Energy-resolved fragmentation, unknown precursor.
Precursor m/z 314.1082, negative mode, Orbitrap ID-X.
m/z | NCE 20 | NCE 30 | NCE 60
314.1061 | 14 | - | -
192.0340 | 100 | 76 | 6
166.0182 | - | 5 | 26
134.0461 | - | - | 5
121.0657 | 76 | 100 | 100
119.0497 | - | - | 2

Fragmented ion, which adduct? [M-H]-
Annotate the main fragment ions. 121.0657 C8H9O-
Neutral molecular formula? C15H17N5OS
Structure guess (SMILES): Cc1ccc(OCCSc2nc3ncnc(N)c3[nH]2)cc1C
Assigned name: 8-{[2-(3,4-dimethylphenoxy)ethyl]sulfanyl}-9H-purin-6-ylamine
